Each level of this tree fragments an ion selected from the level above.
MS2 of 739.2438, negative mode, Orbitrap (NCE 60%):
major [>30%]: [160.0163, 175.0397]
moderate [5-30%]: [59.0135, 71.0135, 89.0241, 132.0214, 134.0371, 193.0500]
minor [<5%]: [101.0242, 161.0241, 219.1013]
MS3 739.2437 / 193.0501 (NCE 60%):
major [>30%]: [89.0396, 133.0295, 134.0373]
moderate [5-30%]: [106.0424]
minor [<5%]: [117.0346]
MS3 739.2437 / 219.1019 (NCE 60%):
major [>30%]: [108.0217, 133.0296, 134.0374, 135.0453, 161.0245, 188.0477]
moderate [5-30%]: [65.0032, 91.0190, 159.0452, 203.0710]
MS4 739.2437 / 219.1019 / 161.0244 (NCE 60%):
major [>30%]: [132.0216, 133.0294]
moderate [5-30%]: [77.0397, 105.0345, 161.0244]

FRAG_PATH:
C34H43O18-, minus C24H34O14 gives C10H9O4-
C34H43O18-, minus C21H28O15 gives C13H15O3-, minus C4H10 gives C9H5O3-
{"adduct": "[M-H]-", "formula": "C34H44O18", "smiles": "COc1cc(C=CC(=O)OC(C)(C)C(OC2OC(CO)C(O)C(O)C2O)C(=O)OCc2ccc(OC3OC(CO)C(O)C(O)C3O)cc2)ccc1O"}
